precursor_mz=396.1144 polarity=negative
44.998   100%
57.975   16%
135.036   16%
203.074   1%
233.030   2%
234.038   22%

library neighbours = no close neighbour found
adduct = [M+HCOO]-
neutral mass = 351.1165
formula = C15H18FN5O2S
fragments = 57.975 CNS-
rdbe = 9
smiles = O=C(CSc1nnc2n1CCN2c1ccc(F)cc1)NCCOC
instrument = Orbitrap ID-X
collision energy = NCE 60%
